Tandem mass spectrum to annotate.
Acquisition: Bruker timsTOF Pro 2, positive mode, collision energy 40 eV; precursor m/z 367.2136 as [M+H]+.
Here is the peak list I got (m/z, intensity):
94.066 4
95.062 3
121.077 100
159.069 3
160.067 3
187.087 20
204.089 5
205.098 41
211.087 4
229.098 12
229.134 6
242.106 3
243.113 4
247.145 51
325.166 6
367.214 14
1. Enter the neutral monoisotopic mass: 366.2056
2. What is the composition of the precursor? C21H27N4O2+
3. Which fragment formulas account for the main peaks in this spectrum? 247.145 C14H19N2O2+, 187.087 C11H11N2O+, 121.077 C7H9N2+
4. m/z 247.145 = C14H19N2O2+
5. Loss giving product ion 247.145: C7H8N2
6. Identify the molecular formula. C21H26N4O2
7. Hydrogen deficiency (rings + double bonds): 11
8. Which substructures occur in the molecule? aniline nitrogen; benzene ring; pyridine; morpholine; pyrazole
9. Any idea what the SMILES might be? CCCOc1cccc2c(N3CCOC(Cn4cc(C)cn4)C3)ccnc12
10. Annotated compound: 4-{2-[(4-methyl-1H-pyrazol-1-yl)methyl]morpholin-4-yl}-8-propoxyquinoline
